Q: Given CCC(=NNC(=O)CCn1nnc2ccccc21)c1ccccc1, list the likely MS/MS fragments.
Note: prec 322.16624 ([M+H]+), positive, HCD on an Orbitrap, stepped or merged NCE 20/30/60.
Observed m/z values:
INTENSE | 203.11769 [C12H15N2O+]
MODERATE | 91.05381, 95.04865, 104.04907 [C7H6N+], 105.06946, 117.06946 [C9H9+], 132.08050 [C9H10N+], 175.08645 [C10H11N2O+]
